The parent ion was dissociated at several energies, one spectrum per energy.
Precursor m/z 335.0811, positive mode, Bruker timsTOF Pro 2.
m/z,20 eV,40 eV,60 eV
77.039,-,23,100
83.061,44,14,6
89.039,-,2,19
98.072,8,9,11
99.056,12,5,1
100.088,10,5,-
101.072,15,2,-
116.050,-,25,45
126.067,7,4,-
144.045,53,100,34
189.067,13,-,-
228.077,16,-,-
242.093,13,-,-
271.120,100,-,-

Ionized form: [M+H]+
Annotate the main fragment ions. 228.077 C12H10N3O2+; 144.045 C9H6NO+; 116.050 C8H6N+; 77.039 C6H5+
Top-ranked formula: C14H14N4O4S
State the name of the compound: N,N-dimethyl-1-[5-(3-phenyl-1,2-oxazol-5-yl)-1,2,4-oxadiazol-3-yl]methanesulfonamide
Propose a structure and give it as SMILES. CN(C)S(=O)(=O)Cc1noc(-c2cc(-c3ccccc3)no2)n1
